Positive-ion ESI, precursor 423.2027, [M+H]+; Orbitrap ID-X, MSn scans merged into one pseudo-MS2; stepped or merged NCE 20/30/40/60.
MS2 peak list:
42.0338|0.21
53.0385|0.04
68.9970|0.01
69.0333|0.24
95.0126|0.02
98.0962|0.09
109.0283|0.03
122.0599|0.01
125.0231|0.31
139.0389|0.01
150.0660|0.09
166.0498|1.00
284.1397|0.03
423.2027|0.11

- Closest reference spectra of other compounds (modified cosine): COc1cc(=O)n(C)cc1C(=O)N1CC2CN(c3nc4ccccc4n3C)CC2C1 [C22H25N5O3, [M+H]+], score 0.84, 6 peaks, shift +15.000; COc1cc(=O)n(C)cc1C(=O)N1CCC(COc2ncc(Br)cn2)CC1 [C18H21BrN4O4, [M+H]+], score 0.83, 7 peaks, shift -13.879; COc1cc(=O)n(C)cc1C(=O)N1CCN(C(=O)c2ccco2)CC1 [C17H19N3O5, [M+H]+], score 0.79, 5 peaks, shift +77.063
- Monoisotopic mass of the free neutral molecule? 422.1954
- Candidate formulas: C23H26N4O4 (0.0 ppm), C17H33F3O6S (+1.0 ppm), C16H32ClN6O3P (-1.8 ppm); 66 CHNOPSFCl formulas within 5 ppm
- Which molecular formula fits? C23H26N4O4
- Interpreted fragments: 166.0498 C8H8NO3+, 98.0962 C6H12N+, 69.0333 C4H5O+, 53.0385 C4H5+, 42.0338 C2H4N+
- Proposed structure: c1cccc2c(=O)n(CC3CCN(C(=O)c4cn(C)c(=O)cc4OC)CC3)c(C)nc12
